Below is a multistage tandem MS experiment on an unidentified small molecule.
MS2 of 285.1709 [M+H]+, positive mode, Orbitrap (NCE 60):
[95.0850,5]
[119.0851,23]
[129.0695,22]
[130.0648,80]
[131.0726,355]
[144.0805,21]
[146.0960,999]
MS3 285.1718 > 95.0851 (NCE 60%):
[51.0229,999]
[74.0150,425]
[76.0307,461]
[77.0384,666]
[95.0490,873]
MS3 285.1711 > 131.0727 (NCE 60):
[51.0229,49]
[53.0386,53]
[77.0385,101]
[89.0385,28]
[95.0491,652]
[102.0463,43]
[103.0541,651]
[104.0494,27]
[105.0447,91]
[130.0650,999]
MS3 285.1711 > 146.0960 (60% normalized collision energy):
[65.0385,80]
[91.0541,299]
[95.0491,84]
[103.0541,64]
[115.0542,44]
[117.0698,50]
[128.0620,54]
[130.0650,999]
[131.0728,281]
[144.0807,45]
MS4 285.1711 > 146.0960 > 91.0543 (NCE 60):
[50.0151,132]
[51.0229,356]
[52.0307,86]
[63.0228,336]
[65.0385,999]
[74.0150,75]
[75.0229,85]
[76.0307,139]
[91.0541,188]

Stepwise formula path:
C16H21N4O+ -(C7H12N3O)-> C9H9N+
C16H21N4O+ -(C6H9N3O)-> C10H12N+ -(C3H5N)-> C7H7+
formula	C16H20N4O
smiles	C1CN(Cc2nnc3n2CCOCC3)c2cc(C)ccc21
